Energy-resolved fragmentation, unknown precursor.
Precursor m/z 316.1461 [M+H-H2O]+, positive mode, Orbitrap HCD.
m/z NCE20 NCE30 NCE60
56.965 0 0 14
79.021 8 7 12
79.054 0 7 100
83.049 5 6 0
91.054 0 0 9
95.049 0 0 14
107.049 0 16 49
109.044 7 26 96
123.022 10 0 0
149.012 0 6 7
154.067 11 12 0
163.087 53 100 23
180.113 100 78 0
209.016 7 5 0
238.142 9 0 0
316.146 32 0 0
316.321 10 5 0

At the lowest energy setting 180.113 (C9H14N3O+) is the base peak; at the highest, 79.054 (C6H7+) is.
Which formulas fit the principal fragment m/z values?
180.113 C9H14N3O+, 154.067 C8H9FNO+, 109.044 C7H6F+, 95.049 C6H7O+, 79.054 C6H7+
Write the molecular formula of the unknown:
C17H20FN3O3
Write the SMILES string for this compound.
Cc1noc(C2CC(O)C(CNC(=O)Cc3ccc(F)cc3)C2)n1
